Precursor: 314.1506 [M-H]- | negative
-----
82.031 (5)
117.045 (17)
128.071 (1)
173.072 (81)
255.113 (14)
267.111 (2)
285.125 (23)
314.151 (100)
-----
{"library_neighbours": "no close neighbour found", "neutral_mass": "315.1583", "formula": "C17H21N3O3", "groups": "amide, primary amine, benzene ring", "smiles": "Cc1cnc(-c2cccc(NC(=O)C3(CN)CCCOC3)c2)o1", "instrument": "Bruker timsTOF Pro 2", "collision_energy": "stepped 20/40/60 eV", "ccs": "183.1"}
